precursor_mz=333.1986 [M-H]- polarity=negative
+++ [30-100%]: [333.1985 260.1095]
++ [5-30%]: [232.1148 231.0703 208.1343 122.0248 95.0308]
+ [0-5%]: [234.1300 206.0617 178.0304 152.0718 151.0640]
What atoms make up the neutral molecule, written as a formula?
C19H27FN2O2
Calculated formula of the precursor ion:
C19H26FN2O2-
Peak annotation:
260.1095 C15H15FNO2-, 232.1148 C14H15FNO-, 231.0703 C13H10FNO2-, 208.1343 C12H18NO2-, 95.0308 C6H4F-
What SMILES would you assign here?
CC(C)(C)NC(=O)CC1(C(=O)NCc2ccc(F)cc2)CCCC1
MS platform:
Bruker timsTOF Pro 2
Energy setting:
20/40/60 eV combined
Collision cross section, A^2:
183.0
